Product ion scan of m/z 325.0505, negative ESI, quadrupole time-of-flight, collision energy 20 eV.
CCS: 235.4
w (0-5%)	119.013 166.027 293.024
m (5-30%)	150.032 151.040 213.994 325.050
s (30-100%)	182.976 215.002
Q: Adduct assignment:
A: [M-H]-
Q: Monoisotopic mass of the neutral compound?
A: 326.0573
Q: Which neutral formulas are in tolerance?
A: C10H16Cl2F4N2O (+0.6 ppm), C13H14N2O6S (+1.6 ppm), C9H18F3O5PS (+4.0 ppm); 101 CHNOPSFCl formulas within 10 ppm
Q: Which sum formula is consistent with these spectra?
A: C13H14N2O6S
Q: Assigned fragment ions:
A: 215.002 C8H7O5S-, 213.994 C8H6O5S-, 182.976 C7H3O4S-
Q: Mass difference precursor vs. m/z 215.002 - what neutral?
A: C5H6N2O
Q: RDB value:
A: 8
Q: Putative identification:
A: methyl 5-[(3,5-dimethyl-1,2-oxazol-4-yl)sulfamoyl]-2-hydroxybenzoate
Q: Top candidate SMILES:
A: COC(=O)c1cc(S(=O)(=O)Nc2c(C)noc2C)ccc1O
